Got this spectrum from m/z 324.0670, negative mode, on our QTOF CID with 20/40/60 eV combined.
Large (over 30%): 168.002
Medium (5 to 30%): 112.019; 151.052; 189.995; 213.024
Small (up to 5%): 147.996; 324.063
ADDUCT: [M-H]-
CANDIDATE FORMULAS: C13H13ClFN5O2 (+0.3 ppm), C19H13F2NS (+1.8 ppm), C13H16ClN5OS (-6.6 ppm); 76 CHNOPSFCl formulas within 10 ppm
FORMULA: C13H13ClFN5O2
SMILES: NC(=O)CCCNC(=O)c1cn(-c2cccc(Cl)c2F)nn1
